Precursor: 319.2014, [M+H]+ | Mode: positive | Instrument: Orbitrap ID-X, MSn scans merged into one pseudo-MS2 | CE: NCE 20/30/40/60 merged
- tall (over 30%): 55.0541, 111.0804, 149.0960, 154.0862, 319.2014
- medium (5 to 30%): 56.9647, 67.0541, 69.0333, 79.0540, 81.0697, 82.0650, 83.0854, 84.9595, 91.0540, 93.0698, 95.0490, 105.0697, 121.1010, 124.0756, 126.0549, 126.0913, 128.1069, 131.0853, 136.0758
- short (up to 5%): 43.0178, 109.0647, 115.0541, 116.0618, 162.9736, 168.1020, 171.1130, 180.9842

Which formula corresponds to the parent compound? C18H26N2O3
Canonical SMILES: Cc1cc(CCNC(=O)N2CCC3(CCOC3)C2)cc(C)c1O
